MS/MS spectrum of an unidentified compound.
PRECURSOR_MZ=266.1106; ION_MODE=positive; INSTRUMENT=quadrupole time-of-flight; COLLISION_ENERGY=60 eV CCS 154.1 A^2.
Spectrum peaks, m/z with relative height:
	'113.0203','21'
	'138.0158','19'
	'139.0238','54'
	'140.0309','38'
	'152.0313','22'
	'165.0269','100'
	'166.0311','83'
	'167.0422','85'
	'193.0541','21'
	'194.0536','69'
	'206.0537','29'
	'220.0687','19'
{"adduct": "[M+H]+", "formula": "C13H13F2N3O", "smiles": "OC1CCCN(c2ncnc3cc(F)c(F)cc23)C1", "name": "1-(6,7-difluoroquinazolin-4-yl)piperidin-3-ol"}
